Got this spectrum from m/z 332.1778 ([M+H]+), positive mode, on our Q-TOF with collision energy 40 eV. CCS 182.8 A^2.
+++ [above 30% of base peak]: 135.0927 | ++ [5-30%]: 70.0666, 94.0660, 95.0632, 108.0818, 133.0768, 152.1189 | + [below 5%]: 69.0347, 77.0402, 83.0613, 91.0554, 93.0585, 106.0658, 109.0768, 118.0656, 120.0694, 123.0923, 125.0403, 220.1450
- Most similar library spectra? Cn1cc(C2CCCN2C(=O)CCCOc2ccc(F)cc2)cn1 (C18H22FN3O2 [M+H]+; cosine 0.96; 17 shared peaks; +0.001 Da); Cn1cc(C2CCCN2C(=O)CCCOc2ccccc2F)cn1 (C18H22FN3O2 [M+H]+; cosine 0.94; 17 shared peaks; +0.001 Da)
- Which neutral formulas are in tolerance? C9H24F2N7O2P (+2.4 ppm), C18H22FN3O2 (+2.8 ppm), C13H28F2NO4P (-5.7 ppm), C11H27F2N5S2 (+8.8 ppm); 37 CHNOPSFCl formulas within 10 ppm
- Elemental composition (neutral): C18H22FN3O2
- Product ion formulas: 125.0403 C7H6FO+, 70.0666 C4H8N+
- Substructure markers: 70.0666 = pyrrolinium (proline/pyrrolidine immonium)
- Putative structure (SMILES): Cn1cc(C2CCCN2C(=O)CCCOc2cccc(F)c2)cn1
